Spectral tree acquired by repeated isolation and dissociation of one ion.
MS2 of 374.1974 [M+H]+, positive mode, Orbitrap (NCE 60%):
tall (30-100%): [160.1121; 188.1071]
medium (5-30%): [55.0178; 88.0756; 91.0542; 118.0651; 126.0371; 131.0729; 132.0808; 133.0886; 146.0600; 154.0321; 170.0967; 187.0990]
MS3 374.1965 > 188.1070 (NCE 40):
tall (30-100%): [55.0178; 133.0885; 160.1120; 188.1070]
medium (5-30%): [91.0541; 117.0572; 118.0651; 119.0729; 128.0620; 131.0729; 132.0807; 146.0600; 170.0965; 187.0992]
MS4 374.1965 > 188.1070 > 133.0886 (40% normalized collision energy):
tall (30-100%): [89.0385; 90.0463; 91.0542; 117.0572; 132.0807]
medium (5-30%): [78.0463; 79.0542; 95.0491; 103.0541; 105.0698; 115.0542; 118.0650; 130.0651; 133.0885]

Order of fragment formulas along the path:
C22H24N5O+ -(C10H10N4)-> C12H14NO+ -(C3H3O)-> C9H11N+
formula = C22H23N5O
smiles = c1ccc(-c2cc(NCc3cccc(N4CCCCC4=O)c3)nc(C)n2)nc1
